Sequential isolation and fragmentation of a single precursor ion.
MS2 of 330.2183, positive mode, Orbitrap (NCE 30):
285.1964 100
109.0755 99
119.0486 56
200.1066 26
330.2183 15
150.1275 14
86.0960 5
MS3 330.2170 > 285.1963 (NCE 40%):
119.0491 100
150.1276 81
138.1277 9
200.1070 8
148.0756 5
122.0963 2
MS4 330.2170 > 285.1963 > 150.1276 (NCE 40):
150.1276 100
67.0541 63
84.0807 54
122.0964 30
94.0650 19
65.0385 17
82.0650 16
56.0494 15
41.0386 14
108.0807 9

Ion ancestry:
C19H28N3O2+ -(CH3NO)-> C18H25N2O+ -(C8H9NO)-> C10H16N+
Which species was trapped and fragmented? [M+H]+
Molecular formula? C19H27N3O2
Write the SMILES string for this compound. Cc1ccc(C(=O)N2CCC(C(N)=O)(N3CCCCC3)CC2)cc1
